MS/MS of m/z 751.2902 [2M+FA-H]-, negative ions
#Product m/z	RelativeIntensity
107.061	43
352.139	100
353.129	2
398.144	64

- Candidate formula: C16H18F3N5O
- Which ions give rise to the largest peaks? 352.139 C16H17F3N5O-, 107.061 C6H7N2-
- Unsaturation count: 9
- Contained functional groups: urea, pyridine, imidazole, trifluoromethyl
- Proposed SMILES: Cc1cc(NC(=O)NCC2CCc3nc(C(F)(F)F)cn3C2)ccn1
- What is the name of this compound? 1-(2-methylpyridin-4-yl)-3-{[2-(trifluoromethyl)-5H,6H,7H,8H-imidazo[1,2-a]pyridin-6-yl]methyl}urea
- Which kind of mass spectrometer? Bruker timsTOF Pro 2
- CE: 20/40/60 eV combined
- Collision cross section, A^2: 261.1
